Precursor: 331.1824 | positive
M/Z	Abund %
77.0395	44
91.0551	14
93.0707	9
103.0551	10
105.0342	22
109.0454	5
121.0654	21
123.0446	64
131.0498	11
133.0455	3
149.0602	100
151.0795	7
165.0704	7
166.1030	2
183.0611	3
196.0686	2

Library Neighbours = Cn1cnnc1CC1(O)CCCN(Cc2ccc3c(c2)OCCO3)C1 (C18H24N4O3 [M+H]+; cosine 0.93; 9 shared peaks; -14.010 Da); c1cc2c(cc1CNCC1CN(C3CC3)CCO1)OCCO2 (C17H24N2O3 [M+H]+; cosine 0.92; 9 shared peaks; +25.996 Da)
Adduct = [M+H]+
Candidate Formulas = C19H23FN2O2 (+2.3 ppm), C13H25F3N2O4 (-4.6 ppm), C15H29ClF2O3 (-6.7 ppm); 40 CHNOPSFCl formulas within 10 ppm
Formula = C19H23FN2O2
Fragments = 151.0795 C9H10FN+; 149.0602 C9H9O2+; 123.0446 C7H7O2+; 109.0454 C7H6F+
Diagnostic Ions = 109.0454 = fluorobenzyl
Rdbe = 9
Groups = secondary amine; tertiary amine; benzene ring; aryl fluoride
Smiles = CN(C)C(CNCc1ccc2c(c1)OCCO2)c1cccc(F)c1
Instrument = Bruker timsTOF Pro 2
Collision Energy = 60 eV
Ccs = 176.4
